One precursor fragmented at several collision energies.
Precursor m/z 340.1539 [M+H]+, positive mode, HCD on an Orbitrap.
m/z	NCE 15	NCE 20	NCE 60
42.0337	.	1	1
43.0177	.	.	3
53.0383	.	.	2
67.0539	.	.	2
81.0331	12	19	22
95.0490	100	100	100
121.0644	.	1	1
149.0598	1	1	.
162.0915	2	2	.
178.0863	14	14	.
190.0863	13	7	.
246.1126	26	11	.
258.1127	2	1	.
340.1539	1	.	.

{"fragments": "246.1126 C14H16NO3+; 190.0863 C11H12NO2+; 178.0863 C10H12NO2+; 95.0490 C6H7O+; 81.0331 C5H5O+", "formula": "C20H21NO4", "smiles": "C(c1ccc(C)o1)N(Cc1ccco1)C(=O)COc1cccc(C)c1"}
